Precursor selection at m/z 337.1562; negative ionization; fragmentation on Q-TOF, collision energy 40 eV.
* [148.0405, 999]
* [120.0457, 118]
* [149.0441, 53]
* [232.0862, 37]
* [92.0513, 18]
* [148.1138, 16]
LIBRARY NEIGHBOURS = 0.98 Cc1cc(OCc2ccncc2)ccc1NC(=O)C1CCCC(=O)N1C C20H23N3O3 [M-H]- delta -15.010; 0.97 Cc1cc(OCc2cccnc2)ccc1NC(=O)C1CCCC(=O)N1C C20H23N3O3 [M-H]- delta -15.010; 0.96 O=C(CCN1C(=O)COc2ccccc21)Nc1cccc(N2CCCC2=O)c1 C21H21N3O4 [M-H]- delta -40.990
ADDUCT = [M-H]-
CANDIDATE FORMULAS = C20H22N2O3 (+1.3 ppm), C19H27ClO3 (-4.1 ppm), C13H27FN4OS2 (+7.2 ppm), C17H26N2O3S (-8.7 ppm); 45 CHNOPSFCl formulas within 10 ppm
FORMULA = C20H22N2O3
SMILES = Cc1cc(OC(C)c2ccccc2)ccc1NC(=O)C1CCC(=O)N1
NAME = N-[2-methyl-4-(1-phenylethoxy)phenyl]-5-oxopyrrolidine-2-carboxamide
